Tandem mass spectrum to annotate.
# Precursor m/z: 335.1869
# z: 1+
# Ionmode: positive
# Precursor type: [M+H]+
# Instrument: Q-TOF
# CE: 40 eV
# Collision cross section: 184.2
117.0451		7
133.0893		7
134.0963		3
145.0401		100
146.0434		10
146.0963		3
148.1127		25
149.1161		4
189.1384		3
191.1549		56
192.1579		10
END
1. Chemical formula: C20H22N4O
2. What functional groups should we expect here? amide; aniline nitrogen; benzene ring; pyridine; piperazine
3. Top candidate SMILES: Cc1cccc(N2CCN(C(=O)c3c[nH]c4ncccc34)CC2)c1C
4. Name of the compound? 1-(2,3-dimethylphenyl)-4-{1H-pyrrolo[2,3-b]pyridine-3-carbonyl}piperazine
